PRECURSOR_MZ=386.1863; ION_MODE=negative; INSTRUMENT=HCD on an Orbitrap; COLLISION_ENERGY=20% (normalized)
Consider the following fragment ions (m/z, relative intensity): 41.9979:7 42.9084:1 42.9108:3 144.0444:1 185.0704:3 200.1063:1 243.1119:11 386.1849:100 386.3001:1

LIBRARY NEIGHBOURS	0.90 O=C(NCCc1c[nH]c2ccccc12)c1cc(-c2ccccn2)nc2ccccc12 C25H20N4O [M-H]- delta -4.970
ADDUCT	[M-H]-
FORMULA	C24H25N3O2
PRECURSOR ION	C24H24N3O2-
FRAGMENTS	243.1119 C14H15N2O2-, 185.0704 C11H9N2O-, 41.9979 CNO-
CLASS	Isoquinolones and derivatives
SMILES	CC(C)Cn1cc(C(=O)NCCc2c[nH]c3ccccc23)c2ccccc2c1=O
